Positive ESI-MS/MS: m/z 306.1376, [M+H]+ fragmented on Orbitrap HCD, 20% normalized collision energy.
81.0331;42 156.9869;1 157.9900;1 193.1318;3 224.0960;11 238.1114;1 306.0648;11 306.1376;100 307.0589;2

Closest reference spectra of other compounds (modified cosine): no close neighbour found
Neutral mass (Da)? 305.1310
Formulas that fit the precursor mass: C13H21ClFN3O2 (-1.0 ppm), C14H19N5OS (-2.3 ppm), C9H22F2N3O4P (-4.2 ppm); 15 CHNOPSFCl formulas within 5 ppm
Deduce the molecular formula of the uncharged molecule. C14H19N5OS
Which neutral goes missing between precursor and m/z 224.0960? C5H6O
Top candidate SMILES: Nc1nc(CSCc2ccco2)nc(N2CCCCC2)n1
